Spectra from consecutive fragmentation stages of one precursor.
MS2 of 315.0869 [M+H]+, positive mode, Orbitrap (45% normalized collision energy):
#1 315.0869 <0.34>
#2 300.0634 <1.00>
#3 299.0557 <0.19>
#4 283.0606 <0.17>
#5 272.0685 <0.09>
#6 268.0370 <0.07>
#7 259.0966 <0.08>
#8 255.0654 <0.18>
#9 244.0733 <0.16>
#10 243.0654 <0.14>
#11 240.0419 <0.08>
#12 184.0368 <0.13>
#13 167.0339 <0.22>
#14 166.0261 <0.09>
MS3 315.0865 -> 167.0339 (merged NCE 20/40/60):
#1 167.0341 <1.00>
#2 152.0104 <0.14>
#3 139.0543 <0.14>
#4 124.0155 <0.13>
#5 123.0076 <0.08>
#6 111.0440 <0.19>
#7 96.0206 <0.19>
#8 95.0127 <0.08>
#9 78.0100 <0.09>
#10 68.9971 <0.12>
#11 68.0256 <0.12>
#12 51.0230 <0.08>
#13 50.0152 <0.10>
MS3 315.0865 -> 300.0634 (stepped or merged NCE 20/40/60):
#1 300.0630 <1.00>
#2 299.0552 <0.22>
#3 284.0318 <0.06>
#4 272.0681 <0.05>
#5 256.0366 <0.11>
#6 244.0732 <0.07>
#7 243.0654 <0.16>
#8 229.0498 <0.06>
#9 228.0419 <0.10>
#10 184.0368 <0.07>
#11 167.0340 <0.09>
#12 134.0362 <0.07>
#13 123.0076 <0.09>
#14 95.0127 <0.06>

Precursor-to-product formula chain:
C17H15O6+ -(CH3)-> C16H12O6+
Formula	C17H14O6
Class	O-methylated isoflavonoids
Np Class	Shikimates and Phenylpropanoids > Isoflavonoids > Isoflavones
Smiles	COc1ccc(-c2coc3cc(O)c(OC)cc3c2=O)cc1O
Name	Odoratin
Main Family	Fabaceae
